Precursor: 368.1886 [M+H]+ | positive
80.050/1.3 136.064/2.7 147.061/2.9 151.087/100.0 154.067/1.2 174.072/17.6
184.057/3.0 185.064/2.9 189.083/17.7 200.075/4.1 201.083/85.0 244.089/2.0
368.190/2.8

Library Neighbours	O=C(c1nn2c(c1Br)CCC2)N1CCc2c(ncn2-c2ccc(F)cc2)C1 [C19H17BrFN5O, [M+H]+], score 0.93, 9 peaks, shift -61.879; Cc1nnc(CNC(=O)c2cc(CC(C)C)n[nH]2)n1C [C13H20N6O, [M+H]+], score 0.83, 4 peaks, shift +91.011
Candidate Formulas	C20H22FN5O (+1.3 ppm), C18H27FN3O2P (-3.2 ppm), C19H26FNO5 (+5.0 ppm), C16H31Cl2N3O2 (+5.4 ppm), C11H26ClN9O3 (-9.2 ppm); 49 CHNOPSFCl formulas within 10 ppm
Formula	C20H22FN5O
Smiles	CC(C)c1cc(C(=O)N2CCc3c(ncn3-c3ccc(F)cc3)C2)nn1C
Name	3-[1-(4-fluorophenyl)-1H,4H,5H,6H,7H-imidazo[4,5-c]pyridine-5-carbonyl]-1-methyl-5-(propan-2-yl)-1H-pyrazole
Instrument	Bruker timsTOF Pro 2
Collision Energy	40 eV
Ccs	197.7
